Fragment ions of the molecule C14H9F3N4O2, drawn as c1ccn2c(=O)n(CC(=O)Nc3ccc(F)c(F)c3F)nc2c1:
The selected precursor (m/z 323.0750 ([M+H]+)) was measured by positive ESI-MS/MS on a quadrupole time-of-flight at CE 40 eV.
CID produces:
- 78.0336|71
- 92.0371|4
- 105.0448|6
- 120.0322|7
- 120.0555|3
- 121.0398|4
- 148.0510|100
